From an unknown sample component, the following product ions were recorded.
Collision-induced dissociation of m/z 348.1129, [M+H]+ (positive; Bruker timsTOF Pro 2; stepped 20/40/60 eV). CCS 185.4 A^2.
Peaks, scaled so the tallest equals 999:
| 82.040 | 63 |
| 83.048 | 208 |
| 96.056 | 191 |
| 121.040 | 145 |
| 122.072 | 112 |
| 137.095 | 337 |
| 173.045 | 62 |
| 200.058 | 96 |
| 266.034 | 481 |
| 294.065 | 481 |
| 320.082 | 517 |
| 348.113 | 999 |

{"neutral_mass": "347.1052", "precursor_ion": "C15H18N5O3S+", "fragments": "320.082 C13H14N5O3S+; 294.065 C11H12N5O3S+; 266.034 C9H8N5O3S+; 122.072 C6H8N3+; 121.040 C6H5N2O+; 96.056 C4H6N3+; 82.040 C3H4N3+", "formula": "C15H17N5O3S", "rdbe": "10", "smiles": "CCc1noc2ncc(S(=O)(=O)Nc3ccnn3CC3CC3)cc12"}
